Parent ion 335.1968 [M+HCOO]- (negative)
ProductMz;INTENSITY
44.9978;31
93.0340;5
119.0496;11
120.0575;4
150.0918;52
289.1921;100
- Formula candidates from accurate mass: C12H27ClN6 (+0.1 ppm), C10H23FN8O (+2.5 ppm), C17H26N2O2 (-2.9 ppm)
- Which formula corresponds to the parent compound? C17H26N2O2
- Structural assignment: CC(c1cccc(O)c1)N(C)C(=O)NC1CCCCCC1
- Instrument: Orbitrap ID-X
- Which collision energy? NCE 15/20/60 merged
